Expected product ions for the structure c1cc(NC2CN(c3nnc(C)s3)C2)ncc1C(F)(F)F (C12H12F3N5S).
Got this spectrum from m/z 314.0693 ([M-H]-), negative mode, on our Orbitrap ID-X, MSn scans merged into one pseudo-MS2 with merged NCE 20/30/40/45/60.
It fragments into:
strong (>30%): 57.9755 99.0020 [C3H3N2S-] 161.0329 [C6H4F3N2-] 187.0485 [C8H6F3N2-] 314.0680 [C12H11F3N5S-]
medium (5-30%): 72.9865 94.0098 114.0141 147.0363 [C8H4FN2-] 160.0378 [C7H5F3N-] 167.0425 [C8H5F2N2-] 241.0700
